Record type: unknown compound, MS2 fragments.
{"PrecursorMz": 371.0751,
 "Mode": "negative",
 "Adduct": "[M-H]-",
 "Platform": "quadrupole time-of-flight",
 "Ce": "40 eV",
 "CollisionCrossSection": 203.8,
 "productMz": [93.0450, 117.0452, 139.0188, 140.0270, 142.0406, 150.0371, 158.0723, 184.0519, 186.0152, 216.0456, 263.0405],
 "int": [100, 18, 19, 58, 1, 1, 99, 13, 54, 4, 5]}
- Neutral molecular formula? C18H17ClN4OS
- List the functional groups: amide, thioether, benzene ring, pyridine, pyrazole, aryl chloride
- Structure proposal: n1cc(C(=O)Nc2ccc(Cl)c(CSC)c2)c(C)n1-c1ccccn1
- What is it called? N-{4-chloro-3-[(methylsulfanyl)methyl]phenyl}-5-methyl-1-(pyridin-2-yl)-1H-pyrazole-4-carboxamide
